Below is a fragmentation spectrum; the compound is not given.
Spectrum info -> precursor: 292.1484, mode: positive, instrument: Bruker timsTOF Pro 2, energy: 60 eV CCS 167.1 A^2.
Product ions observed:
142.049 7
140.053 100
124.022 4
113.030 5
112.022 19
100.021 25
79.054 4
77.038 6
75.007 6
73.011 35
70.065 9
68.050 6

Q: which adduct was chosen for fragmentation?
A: [M+H]+
Q: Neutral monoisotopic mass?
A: 291.1405
Q: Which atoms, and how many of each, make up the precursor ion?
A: C15H22N3OS+
Q: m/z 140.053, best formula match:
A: C7H10NS+
Q: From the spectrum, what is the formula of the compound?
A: C15H21N3OS
Q: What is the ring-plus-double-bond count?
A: 7
Q: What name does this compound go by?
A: [2-(4-methyl-1,3-thiazol-2-yl)propan-2-yl][(4,5,6,7-tetrahydro-1,2-benzoxazol-3-yl)methyl]amine
Q: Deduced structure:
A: Cc1csc(C(C)(C)NCc2noc3c2CCCC3)n1
